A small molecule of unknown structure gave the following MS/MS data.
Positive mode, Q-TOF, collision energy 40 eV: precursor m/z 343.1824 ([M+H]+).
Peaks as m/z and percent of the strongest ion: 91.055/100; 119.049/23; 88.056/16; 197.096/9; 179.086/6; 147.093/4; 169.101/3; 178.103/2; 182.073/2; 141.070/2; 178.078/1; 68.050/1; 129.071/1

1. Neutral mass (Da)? 342.1744
2. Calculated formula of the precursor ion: C20H24FN2O2+
3. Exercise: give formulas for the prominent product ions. 119.049 C8H7O+, 91.055 C7H7+, 88.056 C4H7FN+
4. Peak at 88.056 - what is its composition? C4H7FN+
5. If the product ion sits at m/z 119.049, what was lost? C12H17FN2O
6. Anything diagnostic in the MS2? 91.055 = benzyl/tropylium
7. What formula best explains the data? C20H23FN2O2
8. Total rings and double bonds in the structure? 10
9. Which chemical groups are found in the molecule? amide; secondary amine; benzene ring; pyrrolidine
10. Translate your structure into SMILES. CN(Cc1ccccc1OCc1ccccc1)C(=O)C1CC(F)CN1
